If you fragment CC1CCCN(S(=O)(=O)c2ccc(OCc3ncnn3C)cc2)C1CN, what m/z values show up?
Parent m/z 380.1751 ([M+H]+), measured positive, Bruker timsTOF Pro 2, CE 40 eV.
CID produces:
[96.0563] 100, [98.0974] 6, [110.0975] 5, [112.1129] 7, [160.0881] 4
[188.0830] 19, [204.0778] 7, [252.0451] 51
CCS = 191.8
